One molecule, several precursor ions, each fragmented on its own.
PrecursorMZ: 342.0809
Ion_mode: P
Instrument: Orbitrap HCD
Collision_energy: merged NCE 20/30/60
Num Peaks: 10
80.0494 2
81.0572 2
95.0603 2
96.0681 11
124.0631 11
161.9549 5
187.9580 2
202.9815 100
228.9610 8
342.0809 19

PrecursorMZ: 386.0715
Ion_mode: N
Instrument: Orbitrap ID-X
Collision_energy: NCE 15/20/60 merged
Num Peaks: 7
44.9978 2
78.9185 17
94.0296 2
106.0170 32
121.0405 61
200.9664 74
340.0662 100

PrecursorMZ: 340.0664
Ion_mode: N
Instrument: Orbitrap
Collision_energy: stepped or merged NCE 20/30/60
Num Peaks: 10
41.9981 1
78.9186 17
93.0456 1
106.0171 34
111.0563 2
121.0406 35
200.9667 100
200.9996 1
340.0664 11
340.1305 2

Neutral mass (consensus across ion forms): 341.0736 from 342.0809 as [M+H]+; 341.0733 from 386.0715 as [M+HCOO]-; 341.0737 from 340.0664 as [M-H]-
1. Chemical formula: C14H20BrN3O2
2. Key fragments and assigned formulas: from the [M+H]+ precursor, 228.9610 C7H6BrN2O2+; 202.9815 C6H8BrN2O+; 124.0631 C6H8N2O+; 96.0681 C5H8N2+
3. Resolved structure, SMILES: CC(C)C1(CNC(=O)Nc2cc(=O)n(C)cc2Br)CC1
4. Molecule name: 1-(5-bromo-1-methyl-2-oxo-1,2-dihydropyridin-4-yl)-3-{[1-(propan-2-yl)cyclopropyl]methyl}urea
